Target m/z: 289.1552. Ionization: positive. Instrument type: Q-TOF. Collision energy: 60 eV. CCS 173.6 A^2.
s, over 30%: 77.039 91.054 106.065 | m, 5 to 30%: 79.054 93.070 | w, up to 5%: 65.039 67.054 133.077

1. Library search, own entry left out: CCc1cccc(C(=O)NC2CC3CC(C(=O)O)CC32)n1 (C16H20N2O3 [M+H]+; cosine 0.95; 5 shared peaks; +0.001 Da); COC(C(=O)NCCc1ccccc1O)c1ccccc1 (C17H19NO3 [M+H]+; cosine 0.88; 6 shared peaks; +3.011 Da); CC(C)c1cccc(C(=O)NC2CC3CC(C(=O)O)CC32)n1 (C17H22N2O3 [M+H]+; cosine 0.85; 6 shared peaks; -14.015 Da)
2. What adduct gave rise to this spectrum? [M+H]+
3. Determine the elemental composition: C16H20N2O3
4. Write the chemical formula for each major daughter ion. 106.065 C7H8N+, 91.054 C7H7+, 77.039 C6H5+
5. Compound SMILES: Cc1cnc(C(=O)NC2CC3CC(C(=O)O)CC32)cc1C
